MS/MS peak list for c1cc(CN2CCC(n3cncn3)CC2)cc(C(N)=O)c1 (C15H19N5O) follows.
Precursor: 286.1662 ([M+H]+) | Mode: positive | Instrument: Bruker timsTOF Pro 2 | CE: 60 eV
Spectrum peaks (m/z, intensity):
(77.039, 39) (78.034, 10) (79.054, 45) (91.054, 11) (92.050, 9) (106.066, 88)
(116.050, 13) (134.061, 100)
CCS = 158.8
